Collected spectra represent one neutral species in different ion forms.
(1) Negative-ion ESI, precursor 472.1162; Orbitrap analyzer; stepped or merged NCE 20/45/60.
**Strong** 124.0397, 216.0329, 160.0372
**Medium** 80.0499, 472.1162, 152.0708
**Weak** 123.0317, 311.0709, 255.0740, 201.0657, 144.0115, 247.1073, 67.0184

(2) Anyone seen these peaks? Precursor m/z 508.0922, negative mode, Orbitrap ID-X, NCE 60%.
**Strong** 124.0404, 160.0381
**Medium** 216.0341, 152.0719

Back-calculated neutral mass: 473.1235 from 472.1162 as [M-H]-; 473.1228 from 508.0922 as [M+Cl]-.
Candidate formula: C20H22F3N3O5S. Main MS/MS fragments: from the [M-H]- precursor, 216.0329 C8H10NO4S-, 152.0708 C8H10NO2-, 124.0397 C6H6NO2-, 123.0317 C6H5NO2-, 80.0499 C5H6N-. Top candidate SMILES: CCOC(=O)c1cc(S(=O)(=O)N2CCCC2C(=O)Nc2cccc(C(F)(F)F)c2)cn1C. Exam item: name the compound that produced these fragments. ETHYL 1-METHYL-4-[(2-{[3-(TRIFLUOROMETHYL)PHENYL]CARBAMOYL}PYRROLIDIN-1-YL)SULFONYL]-1H-PYRROLE-2-CARBOXYLATE.
